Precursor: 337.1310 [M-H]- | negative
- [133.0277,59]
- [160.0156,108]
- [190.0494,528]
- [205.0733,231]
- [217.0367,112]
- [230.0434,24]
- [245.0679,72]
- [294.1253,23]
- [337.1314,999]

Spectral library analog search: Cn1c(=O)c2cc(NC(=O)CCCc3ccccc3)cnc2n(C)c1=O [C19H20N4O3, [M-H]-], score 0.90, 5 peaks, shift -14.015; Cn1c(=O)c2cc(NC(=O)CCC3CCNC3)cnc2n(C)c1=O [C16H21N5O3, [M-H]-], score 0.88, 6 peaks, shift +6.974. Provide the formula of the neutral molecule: C18H18N4O3. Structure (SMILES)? Cn1c(=O)c2cc(NC(=O)CCc3ccccc3)cnc2n(C)c1=O. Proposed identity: N-{1,3-dimethyl-2,4-dioxo-1H,2H,3H,4H-pyrido[2,3-d]pyrimidin-6-yl}-3-phenylpropanamide. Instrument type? Bruker timsTOF Pro 2. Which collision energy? 20/40/60 eV combined. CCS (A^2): 187.3.
